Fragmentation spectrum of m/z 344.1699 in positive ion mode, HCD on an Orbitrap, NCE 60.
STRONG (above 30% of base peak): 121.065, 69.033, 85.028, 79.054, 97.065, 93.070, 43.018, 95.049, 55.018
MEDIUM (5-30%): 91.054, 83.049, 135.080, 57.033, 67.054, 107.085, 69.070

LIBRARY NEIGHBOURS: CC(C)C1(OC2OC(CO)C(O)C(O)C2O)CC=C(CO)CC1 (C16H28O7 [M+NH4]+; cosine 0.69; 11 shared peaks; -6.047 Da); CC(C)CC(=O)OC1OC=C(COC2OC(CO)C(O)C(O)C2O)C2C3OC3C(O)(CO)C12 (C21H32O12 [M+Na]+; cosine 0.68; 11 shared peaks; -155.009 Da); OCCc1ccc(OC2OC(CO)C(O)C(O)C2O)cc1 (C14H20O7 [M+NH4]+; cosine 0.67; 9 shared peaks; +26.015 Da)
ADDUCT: [M+NH4]+
FORMULA: C16H22O7
CLASS: Tricarboxylic acids and derivatives
NAME: [(4E)-7-acetyloxy-6-hydroxy-2-methyl-10-oxo-2,3,6,7,8,9-hexahydrooxecin-3-yl] (E)-but-2-enoate
SMILES: CC=CC(=O)OC1C=CC(O)C(OC(C)=O)CCC(=O)OC1C
